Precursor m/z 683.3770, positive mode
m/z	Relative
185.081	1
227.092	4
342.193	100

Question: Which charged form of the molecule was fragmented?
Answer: [2M+H]+
Question: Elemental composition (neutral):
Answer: C18H23N5O2
Question: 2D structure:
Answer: CCC1CN(C(=O)CCc2c(C)nc3c(C#N)cnn3c2C)CCO1
Question: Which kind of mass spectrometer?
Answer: Bruker timsTOF Pro 2
Question: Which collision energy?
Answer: 40 eV
Question: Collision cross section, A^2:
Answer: 249.2
